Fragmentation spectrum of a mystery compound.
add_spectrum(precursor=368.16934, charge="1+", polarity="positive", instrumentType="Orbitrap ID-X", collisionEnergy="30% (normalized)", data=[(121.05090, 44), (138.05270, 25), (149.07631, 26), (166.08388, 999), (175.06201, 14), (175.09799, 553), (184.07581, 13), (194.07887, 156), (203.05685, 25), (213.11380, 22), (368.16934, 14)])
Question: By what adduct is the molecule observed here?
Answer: [M+H]+
Question: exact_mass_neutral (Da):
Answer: 367.1620
Question: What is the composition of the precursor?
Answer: C17H21F3N5O+
Question: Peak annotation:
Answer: 194.07887 C8H11F3NO+, 175.09799 C9H11N4+, 166.08388 C7H11F3N+
Question: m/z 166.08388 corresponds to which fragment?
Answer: C7H11F3N+
Question: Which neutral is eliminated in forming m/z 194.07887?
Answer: C9H10N4
Question: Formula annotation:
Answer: C17H20F3N5O
Question: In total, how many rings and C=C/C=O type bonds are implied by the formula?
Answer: 9
Question: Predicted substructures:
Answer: amide, tertiary amine, benzene ring, piperidine, trifluoromethyl
Question: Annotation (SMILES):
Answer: Cn1cnc(-c2cccc(NC(=O)C3CCCN(CC(F)(F)F)C3)c2)n1
